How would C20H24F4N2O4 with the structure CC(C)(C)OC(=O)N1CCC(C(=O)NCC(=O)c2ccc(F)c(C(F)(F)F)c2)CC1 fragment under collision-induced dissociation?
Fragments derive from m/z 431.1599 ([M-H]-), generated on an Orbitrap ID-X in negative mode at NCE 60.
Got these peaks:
strong [30-100%]: 163.0168 220.0381
medium [5-30%]: 41.9980 [CNO-] 167.0817 180.0257 200.0320 207.0063 303.1112 304.0955 313.0959 331.1065
weak [0-5%]: 256.0946
